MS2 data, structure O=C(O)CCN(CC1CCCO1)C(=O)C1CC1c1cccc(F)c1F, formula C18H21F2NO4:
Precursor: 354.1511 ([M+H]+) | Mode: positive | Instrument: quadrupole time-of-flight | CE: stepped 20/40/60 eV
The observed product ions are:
m/z: 354.151 181.047 163.036 174.114 133.046 153.052 114.092 127.036
abundance: 100 47 41 33 31 27 19 12
ann: [C18H22F2NO4+] [C10H7F2O+] [C10H5F2+] [C8H16NO3+] - [C9H7F2+] [C6H12NO+] [C7H5F2+]
CCS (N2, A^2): 179.8
